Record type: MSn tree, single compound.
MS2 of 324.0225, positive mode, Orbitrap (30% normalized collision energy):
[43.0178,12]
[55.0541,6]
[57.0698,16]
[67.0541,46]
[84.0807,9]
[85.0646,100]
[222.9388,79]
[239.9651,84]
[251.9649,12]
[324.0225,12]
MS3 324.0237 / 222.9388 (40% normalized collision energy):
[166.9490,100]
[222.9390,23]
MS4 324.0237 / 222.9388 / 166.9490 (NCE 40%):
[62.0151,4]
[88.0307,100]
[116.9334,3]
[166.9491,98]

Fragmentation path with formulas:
C14H15BrNO3+, minus C5H11NO gives C9H4BrO2+, minus C2O2 gives C7H4Br+
Ionized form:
[M+H]+
Predicted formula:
C14H14BrNO3
Candidate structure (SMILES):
c1c(Br)ccc2oc(C(=O)NCC3CCCO3)cc12
